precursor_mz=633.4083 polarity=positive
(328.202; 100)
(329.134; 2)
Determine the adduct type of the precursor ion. [2M+Na]+. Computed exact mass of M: 305.2103. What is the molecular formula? C17H27N3O2. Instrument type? Bruker timsTOF Pro 2. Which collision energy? 20 eV. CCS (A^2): 262.0.
